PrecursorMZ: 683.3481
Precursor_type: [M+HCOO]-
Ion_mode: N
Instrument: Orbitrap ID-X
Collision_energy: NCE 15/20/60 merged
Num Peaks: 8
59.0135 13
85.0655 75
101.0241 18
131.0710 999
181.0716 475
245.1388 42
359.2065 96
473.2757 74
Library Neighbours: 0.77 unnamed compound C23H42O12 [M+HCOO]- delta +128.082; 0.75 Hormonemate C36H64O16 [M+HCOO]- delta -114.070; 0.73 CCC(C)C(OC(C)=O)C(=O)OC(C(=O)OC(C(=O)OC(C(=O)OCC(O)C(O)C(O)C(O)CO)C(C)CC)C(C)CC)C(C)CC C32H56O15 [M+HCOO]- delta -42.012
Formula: C30H54O14
Rdbe: 4
Class: Peptidomimetics / Depsipeptides
Groups: ester; alcohol
Smiles: CCC(C)C(O)C(=O)OC(C(=O)OC(C(=O)OC(C(=O)OCC(O)C(O)C(O)C(O)CO)C(C)CC)C(C)CC)C(C)CC
